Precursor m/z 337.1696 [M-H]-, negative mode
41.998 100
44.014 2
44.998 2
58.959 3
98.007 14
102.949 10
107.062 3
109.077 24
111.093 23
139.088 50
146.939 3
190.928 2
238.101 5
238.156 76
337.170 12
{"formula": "C16H26N4O2S", "precursor_ion": "C16H25N4O2S-", "groups": "urea; piperidine; thiophene", "smiles": "CC(C)(C)NC(=O)N1CCC(CNC(=O)Nc2cccs2)CC1", "instrument": "Orbitrap ID-X, MSn scans merged into one pseudo-MS2", "collision_energy": "stepped or merged NCE 15/20/40/60"}
